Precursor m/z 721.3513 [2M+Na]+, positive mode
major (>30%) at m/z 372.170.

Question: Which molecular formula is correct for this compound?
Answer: C18H24FN3O3
Question: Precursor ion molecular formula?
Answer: C36H48F2N6NaO6+
Question: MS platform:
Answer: Bruker timsTOF Pro 2
Question: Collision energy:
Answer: stepped 20/40/60 eV
Question: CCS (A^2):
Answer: 253.2
